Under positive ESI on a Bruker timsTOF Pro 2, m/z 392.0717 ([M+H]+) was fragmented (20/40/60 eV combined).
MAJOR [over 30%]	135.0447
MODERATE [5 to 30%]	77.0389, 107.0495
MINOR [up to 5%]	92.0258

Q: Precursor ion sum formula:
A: C17H15FN3O5S+
Q: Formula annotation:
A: C17H14FN3O5S
Q: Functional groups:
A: ester, methoxy, aniline nitrogen, benzene ring, pyrazole, aryl fluoride
Q: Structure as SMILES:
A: COc1ccc(C(=O)Oc2cc(N)n(S(=O)(=O)c3cccc(F)c3)n2)cc1
